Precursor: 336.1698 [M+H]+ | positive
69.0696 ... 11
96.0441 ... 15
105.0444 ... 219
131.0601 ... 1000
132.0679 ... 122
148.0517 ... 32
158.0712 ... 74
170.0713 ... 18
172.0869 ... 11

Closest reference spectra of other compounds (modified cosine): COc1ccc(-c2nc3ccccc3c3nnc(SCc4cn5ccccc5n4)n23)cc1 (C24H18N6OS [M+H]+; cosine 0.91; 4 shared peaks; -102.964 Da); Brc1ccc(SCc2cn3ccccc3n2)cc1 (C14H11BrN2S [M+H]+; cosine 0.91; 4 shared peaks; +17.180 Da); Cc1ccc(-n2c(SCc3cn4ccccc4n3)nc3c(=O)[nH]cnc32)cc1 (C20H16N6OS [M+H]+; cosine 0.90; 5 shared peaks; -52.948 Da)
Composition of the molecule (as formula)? C20H21N3O2
Which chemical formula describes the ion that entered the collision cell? C20H22N3O2+
What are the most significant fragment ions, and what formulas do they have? 148.0517 C9H8O2+, 132.0679 C8H8N2+, 131.0601 C8H7N2+
Deduced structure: c1c(COc2cccc(NC(=O)C3CCCC3)c2)nc2ccccn12
MS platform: Orbitrap ID-X
CE: NCE 60%
